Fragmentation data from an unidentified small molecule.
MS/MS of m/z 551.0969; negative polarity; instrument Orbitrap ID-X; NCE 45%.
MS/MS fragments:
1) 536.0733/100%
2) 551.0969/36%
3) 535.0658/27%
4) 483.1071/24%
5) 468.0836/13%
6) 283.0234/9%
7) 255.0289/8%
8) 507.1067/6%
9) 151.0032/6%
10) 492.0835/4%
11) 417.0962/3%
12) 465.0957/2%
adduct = [M-H]-
neutral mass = 552.1056
precursor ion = C31H19O10-
fragments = 536.0733 C30H16O10-, 535.0658 C30H15O10-, 507.1067 C30H19O8-, 283.0234 C15H7O6-, 255.0289 C14H7O5-
neutral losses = CH3 (a methyl radical) to 536.0733
formula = C31H20O10
rdbe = 22
np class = Shikimates and Phenylpropanoids / Flavonoids
groups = phenol, methoxy, benzene ring
smiles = COc1ccc(-c2cc(=O)c3c(O)cc(O)cc3o2)cc1Oc1ccc(-c2cc(=O)c3c(O)cc(O)cc3o2)cc1
name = 4'-O-Methylochnaflavone
